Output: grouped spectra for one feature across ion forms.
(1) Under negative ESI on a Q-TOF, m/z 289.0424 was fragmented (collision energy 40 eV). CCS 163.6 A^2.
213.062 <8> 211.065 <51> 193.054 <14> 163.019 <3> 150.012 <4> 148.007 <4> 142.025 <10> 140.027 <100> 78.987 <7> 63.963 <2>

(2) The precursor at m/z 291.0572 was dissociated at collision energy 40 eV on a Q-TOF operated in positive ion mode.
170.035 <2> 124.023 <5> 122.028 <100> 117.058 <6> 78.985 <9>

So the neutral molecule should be 290.0497 from 289.0424 as [M-H]-, 290.0499 from 291.0572 as [M+H]+.
- Determine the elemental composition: C11H15ClN2O3S
- Which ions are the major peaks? from the [M+H]+ precursor, 122.028 C3H8NO2S+; 117.058 C8H7N+; 78.985 CH3O2S+
- Translate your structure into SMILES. Cc1cc(Cl)ccc1NC(=O)CN(C)S(C)(=O)=O
